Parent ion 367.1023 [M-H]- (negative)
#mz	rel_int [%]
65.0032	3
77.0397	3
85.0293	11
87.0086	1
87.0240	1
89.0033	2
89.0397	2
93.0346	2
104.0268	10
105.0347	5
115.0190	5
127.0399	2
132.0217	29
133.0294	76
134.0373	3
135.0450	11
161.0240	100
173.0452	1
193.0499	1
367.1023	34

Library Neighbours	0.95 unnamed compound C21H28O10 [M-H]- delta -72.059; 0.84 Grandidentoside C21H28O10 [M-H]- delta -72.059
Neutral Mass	368.1107
Candidate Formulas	C17H20O9 (-3.1 ppm), C13H25ClN4O2S2 (-3.2 ppm), C15H19F3O7 (+3.5 ppm), C11H24ClF2N2O5P (+4.4 ppm); 66 CHNOPSFCl formulas within 5 ppm
Formula	C17H20O9
Fragments	161.0240 C9H5O3-; 135.0450 C8H7O2-; 133.0294 C8H5O2-; 132.0217 C8H4O2-; 85.0293 C4H5O2-
Class	Organooxygen compounds / Alcohols and polyols
Groups	ester; phenol; alcohol; methoxy; benzene ring
Smiles	COC(=O)C1(O)CC(O)C(O)C(OC(=O)C=Cc2ccc(O)c(O)c2)C1
Reported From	Sinoadina racemosa, Chimarrhis turbinata, Centaurea bracteata and others
Instrument	Orbitrap ID-X, MSn scans merged into one pseudo-MS2
Collision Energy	merged NCE 20/30/40/60
